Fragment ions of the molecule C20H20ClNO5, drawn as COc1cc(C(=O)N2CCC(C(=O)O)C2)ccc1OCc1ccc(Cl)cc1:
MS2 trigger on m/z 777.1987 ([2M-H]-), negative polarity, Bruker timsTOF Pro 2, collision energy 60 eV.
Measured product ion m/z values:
178.051 100
388.095 31
344.106 18
218.083 8
247.053 4
